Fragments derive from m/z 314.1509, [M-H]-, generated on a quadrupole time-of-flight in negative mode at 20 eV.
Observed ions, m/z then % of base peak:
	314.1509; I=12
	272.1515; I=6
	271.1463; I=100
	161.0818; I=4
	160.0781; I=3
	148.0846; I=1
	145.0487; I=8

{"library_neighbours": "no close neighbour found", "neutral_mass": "315.1583", "candidate_formulas": "C17H21N3O3 (-0.4 ppm), C9H25N5O5S (+1.7 ppm), C14H22FN3O4 (-4.0 ppm), C8H26N7O2PS (-7.8 ppm); 34 CHNOPSFCl formulas within 10 ppm", "formula": "C17H21N3O3", "groups": "urea, benzene ring", "smiles": "CCc1cc(CNC(=O)NC2COc3c2ccc(C)c3C)on1"}
